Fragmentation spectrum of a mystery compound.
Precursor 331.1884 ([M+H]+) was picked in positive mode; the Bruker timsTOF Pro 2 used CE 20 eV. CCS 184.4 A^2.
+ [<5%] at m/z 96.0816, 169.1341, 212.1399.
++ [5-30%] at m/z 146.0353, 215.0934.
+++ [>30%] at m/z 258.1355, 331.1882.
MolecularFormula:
C16H22N6O2
What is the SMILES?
c1(C(=O)NC2CCN(CC(=O)N(C)C)CC2)cnn2ccncc12
